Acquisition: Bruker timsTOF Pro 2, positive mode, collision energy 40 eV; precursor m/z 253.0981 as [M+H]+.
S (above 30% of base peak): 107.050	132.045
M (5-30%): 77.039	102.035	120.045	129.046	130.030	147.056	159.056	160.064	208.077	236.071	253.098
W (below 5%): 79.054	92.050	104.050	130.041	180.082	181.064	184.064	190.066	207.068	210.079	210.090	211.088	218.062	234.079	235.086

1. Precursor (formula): C15H13N2O2+
2. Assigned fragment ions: 147.056 C8H7N2O+; 130.030 C8H4NO+; 129.046 C8H5N2+; 107.050 C7H7O+; 77.039 C6H5+
3. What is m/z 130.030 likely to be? C8H4NO+
4. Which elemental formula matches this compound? C15H12N2O2
5. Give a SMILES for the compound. O=c1[nH]c(Cc2ccc(O)cc2)nc2ccccc12
6. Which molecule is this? 2-(4-hydroxybenzyl)quinazolin-4(3H)-one
